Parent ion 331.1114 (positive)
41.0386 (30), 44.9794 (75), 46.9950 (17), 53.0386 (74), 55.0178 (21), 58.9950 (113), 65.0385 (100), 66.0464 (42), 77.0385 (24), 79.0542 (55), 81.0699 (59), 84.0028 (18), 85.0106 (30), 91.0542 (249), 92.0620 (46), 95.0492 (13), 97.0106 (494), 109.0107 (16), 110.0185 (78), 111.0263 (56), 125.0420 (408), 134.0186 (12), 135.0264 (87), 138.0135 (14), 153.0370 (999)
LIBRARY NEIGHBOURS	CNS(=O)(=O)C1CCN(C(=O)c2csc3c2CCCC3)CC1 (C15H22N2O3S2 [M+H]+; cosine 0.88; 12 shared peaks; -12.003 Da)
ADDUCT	[M+H-H2O]+
CANDIDATE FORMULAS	C17H26ClFS2 (-0.5 ppm), C17H20N2O4S (+0.9 ppm), C11H26Cl2N4O2S (-1.9 ppm), C18H16N6S (-3.0 ppm), C22H17FO3 (-4.3 ppm); 49 CHNOPSFCl formulas within 5 ppm
FORMULA	C17H20N2O4S
PRECURSOR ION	C17H19N2O3S+
SMILES	CCc1c(C(=O)NNC(=O)C2C3C=CC(C3)C2C(=O)O)csc1C
INSTRUMENT	Orbitrap ID-X, MSn scans merged into one pseudo-MS2
COLLISION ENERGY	NCE 15/20/40/60 merged
